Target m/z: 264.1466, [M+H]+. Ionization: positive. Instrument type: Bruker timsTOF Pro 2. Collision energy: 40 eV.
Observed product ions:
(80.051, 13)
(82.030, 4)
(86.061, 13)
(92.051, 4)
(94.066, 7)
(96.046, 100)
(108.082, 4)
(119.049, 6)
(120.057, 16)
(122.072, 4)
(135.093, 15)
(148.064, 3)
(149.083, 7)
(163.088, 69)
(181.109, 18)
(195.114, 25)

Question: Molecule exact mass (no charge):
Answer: 263.1382
Question: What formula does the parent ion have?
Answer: C12H18N5O2+
Question: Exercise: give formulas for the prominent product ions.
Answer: 195.114 C10H15N2O2+; 181.109 C8H13N4O+; 163.088 C9H11N2O+; 135.093 C8H11N2+; 120.057 C6H6N3+; 96.046 C5H6NO+; 86.061 C4H8NO+; 80.051 C5H6N+
Question: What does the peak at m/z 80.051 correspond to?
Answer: C5H6N+
Question: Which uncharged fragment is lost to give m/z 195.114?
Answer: C2H3N3
Question: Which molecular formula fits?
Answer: C12H17N5O2
Question: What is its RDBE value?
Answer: 7
Question: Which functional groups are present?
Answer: methoxy; tertiary amine; pyrrolidine
Question: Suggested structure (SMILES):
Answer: COC1CC(c2ncn[nH]2)N(Cc2cc(C)no2)C1
Question: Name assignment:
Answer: 5-[(2S,4R)-4-methoxy-1-[(3-methyl-1,2-oxazol-5-yl)methyl]pyrrolidin-2-yl]-1H-1,2,4-triazole
